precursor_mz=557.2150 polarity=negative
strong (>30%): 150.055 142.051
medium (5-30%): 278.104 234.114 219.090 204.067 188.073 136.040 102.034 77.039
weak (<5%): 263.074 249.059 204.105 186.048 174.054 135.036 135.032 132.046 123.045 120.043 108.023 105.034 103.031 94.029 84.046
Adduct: [2M-H]-
Formula: C14H17NO5
Precursor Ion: C28H33N2O10-
Fragments: 278.104 C14H16NO5-, 234.114 C13H16NO3-, 204.067 C11H10NO3-, 188.073 C11H10NO2-, 150.055 C8H8NO2-, 142.051 C6H8NO3-, 102.034 C7H4N-, 77.039 C6H5-
Groups: carboxylic acid, amide, methoxy, benzene ring
Smiles: COc1cccc(CNC(=O)C2CC2C(=O)O)c1OC
Instrument: Bruker timsTOF Pro 2
Collision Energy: 60 eV
Ccs: 227.6
